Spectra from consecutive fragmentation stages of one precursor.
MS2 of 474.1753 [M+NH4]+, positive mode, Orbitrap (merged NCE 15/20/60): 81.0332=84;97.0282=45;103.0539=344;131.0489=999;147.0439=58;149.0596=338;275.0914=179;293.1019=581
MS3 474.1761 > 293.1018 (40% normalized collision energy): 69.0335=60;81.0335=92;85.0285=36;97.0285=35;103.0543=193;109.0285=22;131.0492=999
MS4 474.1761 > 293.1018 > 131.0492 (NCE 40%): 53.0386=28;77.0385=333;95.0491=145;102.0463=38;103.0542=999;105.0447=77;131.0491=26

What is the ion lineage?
C24H28NO9+ -(C9H11NO3)-> C15H17O6+ -(C6H10O5)-> C9H7O+
1. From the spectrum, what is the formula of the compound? C24H24O9
2. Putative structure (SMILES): O=C(C=Cc1ccc(O)cc1)OCC1OC(OC(=O)C=Cc2ccccc2)C(O)C(O)C1O
3. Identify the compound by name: 1-O-Cinnamoyl-6-O-p-coumaroyl-b-D-glucopyranose
